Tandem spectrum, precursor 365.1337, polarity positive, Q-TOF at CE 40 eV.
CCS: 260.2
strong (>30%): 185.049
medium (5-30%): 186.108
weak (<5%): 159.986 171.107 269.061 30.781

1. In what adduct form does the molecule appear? [M+Na]+
2. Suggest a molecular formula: C16H26N2O2S2
3. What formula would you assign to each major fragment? 185.049 C6H12NNaO2S+
4. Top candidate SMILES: N(CC(C)C)C(=O)CS(=O)Cc1csc(C2CCCCC2)n1
